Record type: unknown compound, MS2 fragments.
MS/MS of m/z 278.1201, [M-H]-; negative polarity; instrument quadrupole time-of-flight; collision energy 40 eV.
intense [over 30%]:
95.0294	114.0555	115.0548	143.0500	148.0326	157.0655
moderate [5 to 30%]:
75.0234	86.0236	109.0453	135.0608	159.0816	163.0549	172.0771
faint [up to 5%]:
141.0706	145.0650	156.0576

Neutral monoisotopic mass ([M-H]-): 278.1201 + 1.0073 = 279.1274 Da
Elemental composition C15H18FNO3 (+1.1 ppm, RDBE 7), picked from 18 formulas within 10 ppm.
Interpreting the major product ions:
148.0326 C9H5FO-, loss of C6H12NO2
143.0500 C10H7O-, loss of C5H10FNO2
115.0548 C9H7-, loss of C6H10FNO3
114.0555 C5H8NO2-, loss of C10H9FO
95.0294 C6H4F-, loss of C9H13NO3
Everything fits CC(Cc1ccccc1F)C(=O)N(CC(=O)O)C1CC1, a C15H18FNO3 molecule.
